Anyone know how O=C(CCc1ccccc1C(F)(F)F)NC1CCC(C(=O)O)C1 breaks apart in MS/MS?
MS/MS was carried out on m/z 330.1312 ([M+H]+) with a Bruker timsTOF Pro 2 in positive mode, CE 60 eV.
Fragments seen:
MAJOR: [112.077 [C6H10NO+]; 133.046]
MODERATE: [103.055; 130.066 [C9H8N+]; 153.052; 159.042 [C8H6F3+]]
MINOR: [109.046; 115.055]
Collision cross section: 169.3
